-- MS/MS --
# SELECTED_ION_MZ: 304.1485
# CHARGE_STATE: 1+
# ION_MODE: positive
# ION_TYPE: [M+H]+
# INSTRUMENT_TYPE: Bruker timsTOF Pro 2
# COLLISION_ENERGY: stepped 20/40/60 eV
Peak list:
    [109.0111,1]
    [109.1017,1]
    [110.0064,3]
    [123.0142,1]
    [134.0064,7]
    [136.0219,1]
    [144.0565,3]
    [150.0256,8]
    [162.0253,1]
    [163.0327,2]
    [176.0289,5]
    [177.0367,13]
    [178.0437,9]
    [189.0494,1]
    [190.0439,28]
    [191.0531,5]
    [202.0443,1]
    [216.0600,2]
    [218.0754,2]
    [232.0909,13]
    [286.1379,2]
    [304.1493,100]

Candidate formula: C16H21N3OS. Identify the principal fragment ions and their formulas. 232.0909 C12H14N3S+, 190.0439 C9H8N3S+, 178.0437 C8H8N3S+, 176.0289 C8H6N3S+. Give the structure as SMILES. CC1(C)CN(c2cc(-c3cccs3)ncn2)C(C)(C)C1O.
